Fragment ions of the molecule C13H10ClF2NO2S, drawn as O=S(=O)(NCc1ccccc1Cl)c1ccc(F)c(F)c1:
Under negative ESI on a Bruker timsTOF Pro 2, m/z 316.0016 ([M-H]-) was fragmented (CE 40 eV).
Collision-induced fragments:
strong (>30%): 113.021 [C6H3F2-]
medium (5-30%): 93.015 [C6H2F-] 176.983 [C6H3F2O2S-]
weak (<5%): 87.011 129.016
